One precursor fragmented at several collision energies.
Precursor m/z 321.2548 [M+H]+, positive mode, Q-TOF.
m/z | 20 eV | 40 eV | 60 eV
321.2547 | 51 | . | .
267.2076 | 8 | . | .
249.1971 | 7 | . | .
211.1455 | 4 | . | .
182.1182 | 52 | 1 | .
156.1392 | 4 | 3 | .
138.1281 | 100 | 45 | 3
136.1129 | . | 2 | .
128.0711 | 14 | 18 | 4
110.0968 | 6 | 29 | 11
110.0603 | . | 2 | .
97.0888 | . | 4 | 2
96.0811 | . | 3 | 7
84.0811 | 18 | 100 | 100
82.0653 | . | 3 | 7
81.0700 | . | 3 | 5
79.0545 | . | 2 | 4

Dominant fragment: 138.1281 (C9H16N+) at low energy, 84.0811 (C5H10N+) at high energy.
1. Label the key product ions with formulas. 182.1182 C10H16NO2+; 138.1281 C9H16N+; 128.0711 C6H10NO2+; 110.0968 C7H12N+; 84.0811 C5H10N+
2. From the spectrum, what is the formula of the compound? C19H32N2O2
3. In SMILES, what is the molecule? O=C(NC1CC1C1CCCCC1)N1CCCC(OC2CCC2)C1
